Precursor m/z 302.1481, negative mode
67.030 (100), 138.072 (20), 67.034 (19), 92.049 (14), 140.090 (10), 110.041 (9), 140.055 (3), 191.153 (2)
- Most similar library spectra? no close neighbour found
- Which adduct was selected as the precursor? [M-H]-
- Monoisotopic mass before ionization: 303.1558
- Possible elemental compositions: C14H20F3N3O (-1.6 ppm), C7H17F4N9 (+3.5 ppm), C11H21N5O5 (+3.7 ppm), C14H26ClN3S (+5.9 ppm); 20 CHNOPSFCl formulas within 10 ppm
- So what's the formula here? C14H20F3N3O
- Substructures: amide; pyrazole; trifluoromethyl
- Putative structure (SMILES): O=C(CCn1cccn1)NC1CCCCC1CC(F)(F)F
- Instrument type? Bruker timsTOF Pro 2
- Collision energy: 60 eV
